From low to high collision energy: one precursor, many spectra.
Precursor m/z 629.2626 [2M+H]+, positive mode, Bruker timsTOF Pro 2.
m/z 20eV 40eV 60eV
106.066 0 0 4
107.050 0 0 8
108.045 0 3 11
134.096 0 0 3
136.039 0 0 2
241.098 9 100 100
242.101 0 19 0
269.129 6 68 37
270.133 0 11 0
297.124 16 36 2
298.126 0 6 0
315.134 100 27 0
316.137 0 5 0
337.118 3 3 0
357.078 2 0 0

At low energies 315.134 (C17H19N2O4+) dominates the spectrum; 241.098 (C14H13N2O2+) does so at high energies.
{"fragments": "315.134 C17H19N2O4+; 297.124 C17H17N2O3+; 269.129 C16H17N2O2+; 241.098 C14H13N2O2+; 108.045 C6H6NO+", "formula": "C17H18N2O4", "smiles": "CC(Cc1ccc(NC(=O)c2cc(C3CC3)no2)cc1)C(=O)O", "name": "3-[4-(3-cyclopropyl-1,2-oxazole-5-amido)phenyl]-2-methylpropanoic acid"}
